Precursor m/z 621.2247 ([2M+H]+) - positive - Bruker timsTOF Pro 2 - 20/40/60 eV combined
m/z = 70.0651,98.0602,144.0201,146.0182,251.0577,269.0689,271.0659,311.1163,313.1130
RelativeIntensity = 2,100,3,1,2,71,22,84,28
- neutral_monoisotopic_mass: 310.1084
- Which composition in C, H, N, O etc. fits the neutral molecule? C15H19ClN2O3
- Give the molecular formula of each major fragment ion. 311.1163 C15H20ClN2O3+; 269.0689 C12H14ClN2O3+; 98.0602 C5H8NO+
- Molecular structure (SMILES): CC(C)Oc1c(Cl)cccc1NC(=O)C1CCCC(=O)N1
